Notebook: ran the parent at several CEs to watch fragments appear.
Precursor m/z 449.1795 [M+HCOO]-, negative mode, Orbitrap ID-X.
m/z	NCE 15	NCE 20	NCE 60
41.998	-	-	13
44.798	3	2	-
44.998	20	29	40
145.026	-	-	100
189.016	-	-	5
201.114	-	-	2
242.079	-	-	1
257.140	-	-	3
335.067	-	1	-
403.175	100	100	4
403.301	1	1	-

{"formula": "C21H23F3N4O", "smiles": "O=C(NC1CCN(c2cc3c(nn2)CCCC3)CC1)c1cccc(C(F)(F)F)c1"}
